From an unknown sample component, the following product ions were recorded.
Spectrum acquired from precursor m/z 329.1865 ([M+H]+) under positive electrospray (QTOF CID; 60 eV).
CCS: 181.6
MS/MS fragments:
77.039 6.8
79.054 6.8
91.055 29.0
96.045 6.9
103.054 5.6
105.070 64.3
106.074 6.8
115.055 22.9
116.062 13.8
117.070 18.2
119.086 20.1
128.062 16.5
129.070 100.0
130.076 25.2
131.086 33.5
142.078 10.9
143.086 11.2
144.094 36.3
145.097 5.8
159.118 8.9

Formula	C19H24N2O3
Smiles	Cc1ccc2c(c1)CN(C(=O)COCc1cc(C)on1)C(C)(C)C2
